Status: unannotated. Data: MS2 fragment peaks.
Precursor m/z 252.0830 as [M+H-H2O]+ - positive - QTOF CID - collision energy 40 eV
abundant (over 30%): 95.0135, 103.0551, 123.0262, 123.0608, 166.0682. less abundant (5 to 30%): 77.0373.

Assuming [M+H-H2O]+, subtracting the adduct gives 252.0830 + 17.0033 = 269.0863 Da for the neutral.
Accurate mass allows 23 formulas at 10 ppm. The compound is C13H13F2NO3 (-0.2 ppm, 7 rings plus double bonds).
Key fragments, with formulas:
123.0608 C8H8F+, loss of C5H4FNO2
95.0135 C5H3O2+, loss of C8H9F2N
77.0373 C6H5+, loss of C7H7F2NO2; phenyl
Which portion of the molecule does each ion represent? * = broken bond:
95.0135 *C(=O)C1(C(*)=O)CC1
Here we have 1-{[2-(2,6-difluorophenyl)ethyl]carbamoyl}cyclopropane-1-carboxylic acid, C13H13F2NO3, whose SMILES is O=C(O)C1(C(=O)NCCc2c(F)cccc2F)CC1.
